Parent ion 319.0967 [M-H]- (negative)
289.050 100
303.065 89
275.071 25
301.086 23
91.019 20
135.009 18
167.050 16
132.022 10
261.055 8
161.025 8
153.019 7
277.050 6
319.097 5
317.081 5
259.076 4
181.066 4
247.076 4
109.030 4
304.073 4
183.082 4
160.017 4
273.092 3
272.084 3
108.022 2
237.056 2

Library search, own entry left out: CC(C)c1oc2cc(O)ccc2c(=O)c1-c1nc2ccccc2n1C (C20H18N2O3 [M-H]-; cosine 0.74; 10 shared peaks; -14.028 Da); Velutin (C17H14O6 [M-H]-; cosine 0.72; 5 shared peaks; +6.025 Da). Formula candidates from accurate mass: C21H17FS (+1.5 ppm), C9H18F2N2O8 (+2.7 ppm), C20H16O4 (-2.8 ppm), C8H14ClFN10O (+4.7 ppm), C18H15F3O2 (+4.9 ppm); 36 CHNOPSFCl formulas within 5 ppm. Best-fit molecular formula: C20H16O4. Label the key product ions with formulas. 303.065 C19H11O4-, 301.086 C20H13O3-, 289.050 C18H9O4-, 275.071 C18H11O3-, 261.055 C17H9O3-, 161.025 C9H5O3-, 132.022 C8H4O2-, 91.019 C6H3O-. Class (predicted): Isoflavonoids / Pyranoisoflavonoids. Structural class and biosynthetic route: Shikimates and Phenylpropanoids; Isoflavonoids. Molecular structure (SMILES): CC1(C)C=Cc2cc(-c3coc4cc(O)ccc4c3=O)ccc2O1. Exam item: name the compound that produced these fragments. Corylin. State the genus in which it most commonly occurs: Cullen. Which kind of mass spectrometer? Orbitrap ID-X. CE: 60% (normalized).
